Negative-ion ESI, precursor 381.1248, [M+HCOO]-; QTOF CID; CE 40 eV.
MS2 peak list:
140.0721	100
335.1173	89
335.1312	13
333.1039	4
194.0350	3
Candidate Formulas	C17H21ClF4 (-0.6 ppm), C10H23F2N2O6P (+1.2 ppm), C10H20F4N4O2S (+6.8 ppm), C14H24O7S (+6.9 ppm), C17H21ClN2O3 (+7.5 ppm); 63 CHNOPSFCl formulas within 10 ppm
Formula	C17H21ClN2O3
Fragments	335.1173 C17H20ClN2O3-, 140.0721 C7H10NO2-
Neutral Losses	CH2O2 (formic acid from the adduct) to 335.1173
Smiles	O=C(NC1(CO)CCCC1)c1cc(N2CCCC2=O)ccc1Cl
